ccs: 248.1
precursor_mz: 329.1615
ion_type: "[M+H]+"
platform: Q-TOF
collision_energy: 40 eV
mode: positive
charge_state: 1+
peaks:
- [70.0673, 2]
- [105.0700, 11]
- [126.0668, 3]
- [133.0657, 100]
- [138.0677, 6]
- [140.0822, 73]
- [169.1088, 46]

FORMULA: C17H20N4O3
SMILES: N1(C(=O)Cc2ccc3c(c2)CCO3)CCCC(c2nc(=O)[nH][nH]2)C1
